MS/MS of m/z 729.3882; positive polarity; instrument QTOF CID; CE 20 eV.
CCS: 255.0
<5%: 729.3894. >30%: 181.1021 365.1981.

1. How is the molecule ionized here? [2M+H]+
2. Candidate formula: C21H24N4O2
3. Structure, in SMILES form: Cc1cccc(-c2ccc(CNC(=O)N3CCN4C(=O)NCC4C3)cc2)c1
